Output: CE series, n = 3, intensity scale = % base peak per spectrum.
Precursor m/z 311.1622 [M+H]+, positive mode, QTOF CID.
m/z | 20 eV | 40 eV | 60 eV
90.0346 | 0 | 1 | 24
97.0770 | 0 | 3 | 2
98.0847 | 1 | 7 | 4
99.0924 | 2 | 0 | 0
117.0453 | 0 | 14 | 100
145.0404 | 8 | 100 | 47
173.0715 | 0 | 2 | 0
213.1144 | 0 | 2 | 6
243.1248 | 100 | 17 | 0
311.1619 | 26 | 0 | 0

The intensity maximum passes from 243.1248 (C13H15N4O+) at low energy to 117.0453 (C7H5N2+) at high energy.
Key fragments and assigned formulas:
243.1248 C13H15N4O+; 145.0404 C8H5N2O+; 117.0453 C7H5N2+
Formula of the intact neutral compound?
C16H18N6O
Which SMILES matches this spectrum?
c12cncn1ccc(C(=O)N1CCN(C)C(c3ncc[nH]3)C1)c2
State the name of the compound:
4-{imidazo[1,5-a]pyridine-7-carbonyl}-2-(1H-imidazol-2-yl)-1-methylpiperazine
